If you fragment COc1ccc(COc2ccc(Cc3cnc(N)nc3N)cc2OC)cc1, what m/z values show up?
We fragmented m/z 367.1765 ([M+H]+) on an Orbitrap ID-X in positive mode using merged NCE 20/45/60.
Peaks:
mz,intensity
110.0586,28
123.0664,317
216.1008,53
217.1086,131
245.1033,999
246.1112,214
367.1766,205
